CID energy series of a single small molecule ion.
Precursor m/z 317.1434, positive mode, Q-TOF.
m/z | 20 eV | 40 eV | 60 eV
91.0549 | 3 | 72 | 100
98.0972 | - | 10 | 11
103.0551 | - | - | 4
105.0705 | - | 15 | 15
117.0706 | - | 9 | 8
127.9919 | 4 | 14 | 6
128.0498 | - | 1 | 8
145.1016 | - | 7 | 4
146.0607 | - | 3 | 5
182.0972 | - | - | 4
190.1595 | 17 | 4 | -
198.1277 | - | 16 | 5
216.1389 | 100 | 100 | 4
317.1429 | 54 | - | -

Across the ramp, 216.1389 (C14H18NO+) is the base peak at the low end and 91.0549 (C7H7+) at the high end.
ADDUCT	[M+H]+
FRAGMENTS	216.1389 C14H18NO+, 198.1277 C14H16N+, 190.1595 C13H20N+, 127.9919 C3H2N3OS+, 105.0705 C8H9+, 98.0972 C6H12N+, 91.0549 C7H7+
FORMULA	C16H20N4OS
SMILES	CC1(C)CCN(C(=O)Nc2nncs2)CC1c1ccccc1
